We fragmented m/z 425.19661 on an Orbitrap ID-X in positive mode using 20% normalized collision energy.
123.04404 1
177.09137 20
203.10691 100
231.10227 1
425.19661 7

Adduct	[M+H]+
Formula	C25H28O6
Fragments	203.10691 C13H15O2+, 177.09137 C11H13O2+
Name	Dihydromunduletone
Smiles	COc1c(CC(=O)c2cc3c(cc2O)OC(C)(C)C(O)C3)ccc2c1C=CC(C)(C)O2
